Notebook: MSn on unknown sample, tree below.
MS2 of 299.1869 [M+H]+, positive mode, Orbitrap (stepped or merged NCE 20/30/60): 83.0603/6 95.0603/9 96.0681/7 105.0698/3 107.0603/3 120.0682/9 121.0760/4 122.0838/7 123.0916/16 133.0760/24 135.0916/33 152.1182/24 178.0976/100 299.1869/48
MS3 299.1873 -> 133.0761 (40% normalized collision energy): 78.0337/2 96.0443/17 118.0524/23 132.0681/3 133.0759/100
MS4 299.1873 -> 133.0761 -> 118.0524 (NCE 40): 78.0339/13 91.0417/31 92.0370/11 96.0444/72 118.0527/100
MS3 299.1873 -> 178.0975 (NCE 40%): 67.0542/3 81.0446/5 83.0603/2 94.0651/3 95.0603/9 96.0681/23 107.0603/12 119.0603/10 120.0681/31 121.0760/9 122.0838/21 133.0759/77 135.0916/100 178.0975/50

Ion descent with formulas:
C17H23N4O+ -(C9H14N2O)-> C8H9N2+ -(CH3)-> C7H6N2+
C17H23N4O+ -(C8H11N)-> C9H12N3O+
formula	C17H22N4O
smiles	Cn1ccnc1C1CCN(C(=O)NCCc2ccccc2)C1
